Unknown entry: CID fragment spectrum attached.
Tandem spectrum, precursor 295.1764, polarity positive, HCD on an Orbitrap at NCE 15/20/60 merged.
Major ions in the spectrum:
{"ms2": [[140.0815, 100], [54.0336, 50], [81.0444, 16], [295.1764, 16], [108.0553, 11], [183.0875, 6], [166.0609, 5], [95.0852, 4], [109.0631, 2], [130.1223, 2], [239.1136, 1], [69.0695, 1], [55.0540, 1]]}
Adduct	[M+H]+
Neutral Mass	294.1692
Precursor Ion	C14H23N4O3+
Fragments	183.0875 C7H11N4O2+, 140.0815 C6H10N3O+, 108.0553 C5H6N3+, 81.0444 C4H5N2+, 54.0336 C3H4N+
Formula	C14H22N4O3
Rdbe	6
Smiles	COCc1cc(NC(=O)NC2CCOC(C)(C)C2)ncn1
